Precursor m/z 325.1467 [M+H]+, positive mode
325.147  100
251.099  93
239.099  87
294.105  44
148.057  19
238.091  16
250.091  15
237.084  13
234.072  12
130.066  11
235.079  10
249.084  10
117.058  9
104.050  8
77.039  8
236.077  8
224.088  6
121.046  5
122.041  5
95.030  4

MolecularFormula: C18H17FN4O
Structural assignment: CNC(=O)NCc1cn(-c2ccccc2)nc1-c1ccc(F)cc1
Molecule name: 1-{[3-(4-fluorophenyl)-1-phenyl-1H-pyrazol-4-yl]methyl}-3-methylurea
Instrument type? Bruker timsTOF Pro 2
Which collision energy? 20/40/60 eV combined
Collision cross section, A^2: 181.0
